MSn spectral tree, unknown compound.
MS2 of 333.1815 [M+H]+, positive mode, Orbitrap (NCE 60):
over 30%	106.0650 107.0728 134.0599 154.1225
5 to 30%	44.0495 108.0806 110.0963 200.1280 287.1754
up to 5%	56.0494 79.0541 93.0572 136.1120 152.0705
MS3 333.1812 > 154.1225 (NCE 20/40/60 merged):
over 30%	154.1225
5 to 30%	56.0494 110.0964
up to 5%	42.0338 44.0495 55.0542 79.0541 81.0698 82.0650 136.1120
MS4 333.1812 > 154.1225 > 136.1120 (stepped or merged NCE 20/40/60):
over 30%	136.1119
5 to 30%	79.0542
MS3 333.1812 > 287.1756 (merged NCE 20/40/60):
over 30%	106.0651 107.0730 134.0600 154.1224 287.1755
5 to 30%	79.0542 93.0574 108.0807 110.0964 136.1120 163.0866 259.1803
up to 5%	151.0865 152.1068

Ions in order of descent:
C18H25N2O4+ -(C9H9NO3)-> C9H16NO+ -(H2O)-> C9H14N+
C18H25N2O4+ -(CH2O2)-> C17H23N2O2+
Question: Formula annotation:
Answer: C18H24N2O4
Question: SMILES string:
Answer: Cc1ccncc1CC(=O)N1CCC(C2CCC(C(=O)O)O2)CC1
